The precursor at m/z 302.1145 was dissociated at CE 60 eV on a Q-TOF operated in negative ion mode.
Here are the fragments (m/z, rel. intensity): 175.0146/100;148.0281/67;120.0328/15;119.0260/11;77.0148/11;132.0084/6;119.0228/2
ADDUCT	[M-H]-
FORMULA	C15H17N3O4
GROUPS	amide, lactam, benzene ring
SMILES	CCN1CC(C(=O)Nc2ccc3c(c2)oc(=O)n3C)CC1=O
